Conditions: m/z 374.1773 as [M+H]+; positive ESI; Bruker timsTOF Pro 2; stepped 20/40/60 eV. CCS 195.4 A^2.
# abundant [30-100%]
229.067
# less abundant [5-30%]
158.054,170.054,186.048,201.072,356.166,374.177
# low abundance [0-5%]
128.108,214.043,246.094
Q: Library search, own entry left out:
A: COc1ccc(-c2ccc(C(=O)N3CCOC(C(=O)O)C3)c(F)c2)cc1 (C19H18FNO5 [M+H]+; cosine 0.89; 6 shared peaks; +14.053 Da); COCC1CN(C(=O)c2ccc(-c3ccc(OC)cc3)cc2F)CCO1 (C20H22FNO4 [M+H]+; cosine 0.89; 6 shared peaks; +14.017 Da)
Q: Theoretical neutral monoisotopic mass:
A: 373.1689
Q: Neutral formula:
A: C21H24FNO4
Q: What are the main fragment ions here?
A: 356.166 C21H23FNO3+, 229.067 C14H10FO2+, 201.072 C13H10FO+, 186.048 C12H7FO+, 158.054 C11H7F+
Q: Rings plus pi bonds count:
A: 10
Q: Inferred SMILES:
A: COc1ccc(-c2ccc(C(=O)NCC(O)C3CCOCC3)c(F)c2)cc1
Q: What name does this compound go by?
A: 3-fluoro-N-[2-hydroxy-2-(oxan-4-yl)ethyl]-4'-methoxy-[1,1'-biphenyl]-4-carboxamide
